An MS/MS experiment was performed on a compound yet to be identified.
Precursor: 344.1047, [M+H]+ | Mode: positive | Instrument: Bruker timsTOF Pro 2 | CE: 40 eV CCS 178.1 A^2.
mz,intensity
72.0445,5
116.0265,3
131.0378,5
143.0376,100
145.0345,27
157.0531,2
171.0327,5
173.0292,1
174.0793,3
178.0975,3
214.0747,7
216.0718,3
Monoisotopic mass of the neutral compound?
343.0967
Identify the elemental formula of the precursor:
C14H20Cl2N5O+
Note: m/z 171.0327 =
C7H8ClN2O+
Molecular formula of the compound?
C14H19Cl2N5O
RDBE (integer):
7
Detected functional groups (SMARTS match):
amide, pyrazole, aryl chloride
Structural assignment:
Cc1nn(CCNC(=O)Cn2nc(C)c(Cl)c2C)c(C)c1Cl
